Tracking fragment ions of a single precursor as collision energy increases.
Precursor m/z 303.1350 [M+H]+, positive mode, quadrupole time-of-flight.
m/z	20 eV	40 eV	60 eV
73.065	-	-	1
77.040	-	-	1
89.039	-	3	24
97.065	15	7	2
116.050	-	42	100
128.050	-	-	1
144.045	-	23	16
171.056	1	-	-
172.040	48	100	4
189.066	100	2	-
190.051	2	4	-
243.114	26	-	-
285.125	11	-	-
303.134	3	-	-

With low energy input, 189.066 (C10H9N2O2+) is the prominent product ion; with high energy input, 116.050 (C8H6N+) is.
- Write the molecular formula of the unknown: C16H18N2O4
- Candidate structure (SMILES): CCC(C)(CC(=O)O)NC(=O)c1coc(-c2ccccc2)n1
